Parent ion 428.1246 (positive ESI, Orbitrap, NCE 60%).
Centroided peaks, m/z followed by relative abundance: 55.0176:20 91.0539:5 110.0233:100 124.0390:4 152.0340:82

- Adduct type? [M+H]+
- Formulas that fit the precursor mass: C13H28ClF2N3O4S2 (-1.1 ppm), C16H27ClNO8P (+2.4 ppm), C23H22ClNO5 (-3.1 ppm), C11H22ClN9O5S (+4.7 ppm); 113 CHNOPSFCl formulas within 5 ppm
- Formula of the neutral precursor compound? C23H22ClNO5
- Proper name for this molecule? 1-(3-chlorophenyl)-1-oxopropan-2-yl 3-(1,3-dioxooctahydro-4,6-ethenocyclopropa[f]isoindol-2(1H)-yl)propanoate
- Inferred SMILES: CC(OC(=O)CCN1C(=O)C2C3C=CC(C4CC34)C2C1=O)C(=O)c1cccc(Cl)c1
